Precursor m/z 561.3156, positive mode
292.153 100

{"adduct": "[2M+Na]+", "formula": "C14H23NO4", "instrument": "Bruker timsTOF Pro 2", "collision_energy": "40 eV", "ccs": "228.1"}
